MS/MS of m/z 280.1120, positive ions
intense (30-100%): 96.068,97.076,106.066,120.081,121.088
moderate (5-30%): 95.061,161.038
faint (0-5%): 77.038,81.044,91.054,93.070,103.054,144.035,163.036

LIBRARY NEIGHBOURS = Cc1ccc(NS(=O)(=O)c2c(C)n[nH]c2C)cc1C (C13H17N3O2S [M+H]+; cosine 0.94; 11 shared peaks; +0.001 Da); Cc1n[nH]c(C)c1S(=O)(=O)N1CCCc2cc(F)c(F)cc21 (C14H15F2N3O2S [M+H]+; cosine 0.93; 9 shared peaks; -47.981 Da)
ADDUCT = [M+H]+
FORMULA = C13H17N3O2S
DIAGNOSTIC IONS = 77.038 = phenyl
SMILES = Cc1ccc(NS(=O)(=O)c2c(C)n[nH]c2C)c(C)c1
NAME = N-(2,4-dimethylphenyl)-3,5-dimethyl-1H-pyrazole-4-sulfonamide
INSTRUMENT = Bruker timsTOF Pro 2
COLLISION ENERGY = 40 eV
CCS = 164.9
